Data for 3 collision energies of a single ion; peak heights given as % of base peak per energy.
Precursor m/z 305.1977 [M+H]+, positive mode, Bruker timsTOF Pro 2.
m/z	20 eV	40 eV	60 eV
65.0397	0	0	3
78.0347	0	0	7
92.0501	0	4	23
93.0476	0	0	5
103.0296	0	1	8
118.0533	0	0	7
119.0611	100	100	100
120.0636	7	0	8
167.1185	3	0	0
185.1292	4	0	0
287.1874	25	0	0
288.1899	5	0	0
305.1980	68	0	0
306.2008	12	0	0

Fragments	287.1874 C16H23N4O+, 119.0611 C7H7N2+, 92.0501 C6H6N+
Formula	C16H24N4O2
Smiles	CN(C)C(=O)CC1(O)CCCN(Cc2cc(C#N)n(C)c2)C1
